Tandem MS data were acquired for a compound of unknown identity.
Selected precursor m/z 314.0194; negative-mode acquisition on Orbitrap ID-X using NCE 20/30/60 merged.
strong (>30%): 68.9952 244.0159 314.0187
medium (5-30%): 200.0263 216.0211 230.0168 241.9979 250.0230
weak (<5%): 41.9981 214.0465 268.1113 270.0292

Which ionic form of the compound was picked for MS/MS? [M-H]-
What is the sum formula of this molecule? C14H9ClF3NO2
What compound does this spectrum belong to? efavirenz
Output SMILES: O=C1Nc2ccc(Cl)cc2C(C#CC2CC2)(C(F)(F)F)O1
What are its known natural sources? Stachybotrys chartarum
